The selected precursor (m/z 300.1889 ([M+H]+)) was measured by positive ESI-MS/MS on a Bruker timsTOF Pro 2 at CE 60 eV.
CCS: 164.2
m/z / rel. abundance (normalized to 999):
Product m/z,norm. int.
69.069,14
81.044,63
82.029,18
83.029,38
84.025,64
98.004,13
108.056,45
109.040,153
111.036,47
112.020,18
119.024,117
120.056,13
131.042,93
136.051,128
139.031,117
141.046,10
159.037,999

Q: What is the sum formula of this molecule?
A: C15H23F2N3O
Q: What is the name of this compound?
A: 1-[5-(difluoromethyl)-1-methyl-1H-pyrazole-4-carbonyl]-2,2,5,5-tetramethylpiperidine
Q: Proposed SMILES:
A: Cn1ncc(C(=O)N2CC(C)(C)CCC2(C)C)c1C(F)F
